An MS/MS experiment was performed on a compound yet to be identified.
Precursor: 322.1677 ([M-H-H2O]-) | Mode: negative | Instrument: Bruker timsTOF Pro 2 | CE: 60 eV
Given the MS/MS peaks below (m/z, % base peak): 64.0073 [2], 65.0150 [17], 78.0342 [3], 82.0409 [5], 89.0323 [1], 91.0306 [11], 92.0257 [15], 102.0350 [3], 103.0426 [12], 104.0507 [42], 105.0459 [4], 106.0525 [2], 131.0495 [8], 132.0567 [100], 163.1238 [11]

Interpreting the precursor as [M-H-H2O]- gives M = 322.1677 + 19.0178, i.e. 341.1855 Da.
Against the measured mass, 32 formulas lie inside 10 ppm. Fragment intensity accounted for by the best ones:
C18H23N5O2 +1.1 ppm, 99%
C15H24FN5O3 -2.3 ppm, 99%
C16H28N3O3P -3.8 ppm, 99%
C17H28ClN3O2 -4.3 ppm, 99%
C15H27N5O2S -8.8 ppm, 99%
Result: C18H23N5O2 (+1.1 ppm, RDBE 10). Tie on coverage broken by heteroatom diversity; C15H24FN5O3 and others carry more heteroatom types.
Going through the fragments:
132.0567 C7H6N3-, loss of C11H14N2O
105.0459 C6H5N2-, loss of C12H15N3O
104.0507 C7H6N-, loss of C11H14N4O
103.0426 C7H5N-, loss of C11H15N4O
102.0350 C7H4N-, loss of C11H16N4O
92.0257 C4H2N3-, loss of C14H18N2O
91.0306 C5H3N2-, loss of C13H17N3O
82.0409 C3H4N3-, loss of C15H16N2O
65.0150 C3HN2-, loss of C15H19N3O
What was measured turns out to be O=C(Nc1cnn(CC2CCCO2)c1)c1cccnc1N1CCCC1, i.e. C18H23N5O2.
